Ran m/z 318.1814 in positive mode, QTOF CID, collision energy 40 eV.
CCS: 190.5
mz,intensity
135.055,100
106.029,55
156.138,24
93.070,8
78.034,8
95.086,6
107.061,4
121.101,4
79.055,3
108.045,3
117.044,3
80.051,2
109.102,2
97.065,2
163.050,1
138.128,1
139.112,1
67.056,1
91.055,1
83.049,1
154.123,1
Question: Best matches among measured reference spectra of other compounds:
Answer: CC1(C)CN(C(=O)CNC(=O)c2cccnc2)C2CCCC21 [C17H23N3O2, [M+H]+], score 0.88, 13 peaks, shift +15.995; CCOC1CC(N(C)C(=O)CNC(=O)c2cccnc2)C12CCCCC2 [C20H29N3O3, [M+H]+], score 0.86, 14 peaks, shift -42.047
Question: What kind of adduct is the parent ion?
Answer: [M+H]+
Question: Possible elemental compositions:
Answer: C9H25ClFN7O2 (-0.3 ppm), C17H23N3O3 (+0.6 ppm), C15H22F3N3O (+8.3 ppm); 22 CHNOPSFCl formulas within 10 ppm
Question: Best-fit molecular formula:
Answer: C17H23N3O3
Question: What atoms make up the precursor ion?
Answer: C17H24N3O3+
Question: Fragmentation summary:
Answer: 156.138 C9H18NO+; 135.055 C7H7N2O+; 106.029 C6H4NO+; 93.070 C7H9+; 78.034 C5H4N+
Question: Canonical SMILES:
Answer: O1CCC(C2CCCN2C(=O)CNC(=O)c2cccnc2)CC1
Question: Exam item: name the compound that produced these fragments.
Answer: N-{2-[2-(oxan-4-yl)pyrrolidin-1-yl]-2-oxoethyl}pyridine-3-carboxamide
